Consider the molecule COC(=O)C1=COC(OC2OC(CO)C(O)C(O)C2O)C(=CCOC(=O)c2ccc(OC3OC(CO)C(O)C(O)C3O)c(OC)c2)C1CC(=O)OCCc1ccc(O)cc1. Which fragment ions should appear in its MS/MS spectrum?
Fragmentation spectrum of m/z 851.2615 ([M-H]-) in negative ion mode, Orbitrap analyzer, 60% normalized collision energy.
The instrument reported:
abundant (over 30%): 108.0215 [C6H4O2-] 123.0449 [C7H7O2-] 152.0112 [C7H4O4-] 167.0346 [C8H7O4-] | less abundant (5 to 30%): 91.0187 [C6H3O-] 111.0086 [C5H3O3-]
